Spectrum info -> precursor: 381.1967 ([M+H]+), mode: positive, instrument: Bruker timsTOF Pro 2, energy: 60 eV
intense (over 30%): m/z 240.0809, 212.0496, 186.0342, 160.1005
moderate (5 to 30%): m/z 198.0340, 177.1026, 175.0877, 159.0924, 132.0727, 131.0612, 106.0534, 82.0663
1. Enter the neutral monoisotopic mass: 380.1882
2. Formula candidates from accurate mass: C15H27ClF2N6O (-2.3 ppm), C17H30ClF5O (-2.9 ppm), C18H28N4O3S (+3.2 ppm), C11H28F3N6O3P (-4.8 ppm), C12H25FN8O5 (-9.9 ppm); 63 CHNOPSFCl formulas within 10 ppm
3. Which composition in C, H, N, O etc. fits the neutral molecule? C18H28N4O3S
4. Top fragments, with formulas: 160.1005 C10H12N2+, 159.0924 C10H11N2+, 131.0612 C8H7N2+, 106.0534 C6H6N2+, 82.0663 C5H8N+
5. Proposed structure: CCCC(=O)NC1CCCN(c2ccc(S(=O)(=O)NCC3CC3)cn2)C1
6. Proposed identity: N-(1-{5-[(cyclopropylmethyl)sulfamoyl]pyridin-2-yl}piperidin-3-yl)butanamide
